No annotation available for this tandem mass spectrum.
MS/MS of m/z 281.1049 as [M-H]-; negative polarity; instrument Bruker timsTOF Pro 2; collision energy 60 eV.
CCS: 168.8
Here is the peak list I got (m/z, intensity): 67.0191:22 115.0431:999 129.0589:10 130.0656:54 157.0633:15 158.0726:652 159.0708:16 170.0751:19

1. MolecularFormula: C15H14N4O2
2. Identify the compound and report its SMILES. O=C(NCCc1nc(-c2ccccc2)n[nH]1)c1ccco1
3. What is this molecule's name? N-[2-(3-phenyl-1H-1,2,4-triazol-5-yl)ethyl]furan-2-carboxamide
